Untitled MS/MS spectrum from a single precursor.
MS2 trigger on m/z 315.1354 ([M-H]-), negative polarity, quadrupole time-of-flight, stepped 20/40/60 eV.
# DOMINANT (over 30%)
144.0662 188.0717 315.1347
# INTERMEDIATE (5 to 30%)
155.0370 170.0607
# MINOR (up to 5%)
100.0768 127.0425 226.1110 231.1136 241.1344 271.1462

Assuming [M-H]-, what neutral mass results? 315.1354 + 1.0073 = 316.1427 Da.
Within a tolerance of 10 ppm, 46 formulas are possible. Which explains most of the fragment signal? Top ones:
C8H22FN6O4P +0.8 ppm, 84%
C17H20N2O4 +1.2 ppm, 99%
C11H21N6O3P +4.4 ppm, 93%
C10H17FN8O3 +6.0 ppm, 99%
C8H25N6O3PS -6.2 ppm, 98%
Parsimony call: C17H20N2O4 (+1.2 ppm, RDBE 9) beats C10H17FN8O3, which covers the fragments equally but needs more heteroatom kinds.
Taking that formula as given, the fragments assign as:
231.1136 C13H15N2O2-, loss of C4H4O2
170.0607 C11H8NO-, loss of C6H11NO3
144.0662 C6H10NO3-, loss of C11H9NO
127.0425 C9H5N-, loss of C8H14NO4
Here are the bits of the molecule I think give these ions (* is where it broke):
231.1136 *OCCN(*)C(=O)Cc1cn(C)c2ccccc12
170.0607 *C(=O)Cc1cn(C)c2ccccc12
144.0662 *N1CCOC(CC(=O)O)C1
127.0425 *Cc1cn(*)c2ccccc12
Structure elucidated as Cn1cc(CC(=O)N2CCOC(CC(=O)O)C2)c2ccccc21; its formula is C17H20N2O4.
